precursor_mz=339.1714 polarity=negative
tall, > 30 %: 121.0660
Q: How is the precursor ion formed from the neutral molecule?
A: [M-H]-
Q: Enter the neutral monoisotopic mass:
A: 340.1787
Q: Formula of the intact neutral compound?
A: C20H24N2O3
Q: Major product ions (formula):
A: 121.0660 C8H9O-
Q: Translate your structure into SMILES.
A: c1cnc(CN2CCC(Oc3cc(C)ccc3C)CC2)c(C(=O)O)c1
Q: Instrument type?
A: Bruker timsTOF Pro 2
Q: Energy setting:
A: 40 eV
Q: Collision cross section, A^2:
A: 194.1
